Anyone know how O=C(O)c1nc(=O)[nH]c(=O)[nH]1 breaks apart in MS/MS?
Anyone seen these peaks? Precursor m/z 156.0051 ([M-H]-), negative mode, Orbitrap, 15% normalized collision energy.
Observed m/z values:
# LOW (0-5%)
85.0040
# MID (5-30%)
156.0051 [C4H2N3O4-]
# HIGH (30-100%)
41.9981 [CNO-]	112.0151 [C3H2N3O2-]
